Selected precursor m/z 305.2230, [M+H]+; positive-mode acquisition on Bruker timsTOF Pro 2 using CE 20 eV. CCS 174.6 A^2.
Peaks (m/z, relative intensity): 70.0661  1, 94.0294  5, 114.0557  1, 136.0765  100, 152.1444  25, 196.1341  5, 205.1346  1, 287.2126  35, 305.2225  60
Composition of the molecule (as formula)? C18H28N2O2
SMILES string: CC(C)n1cccc1C(=O)N1CCCC1C1CCCCC1O
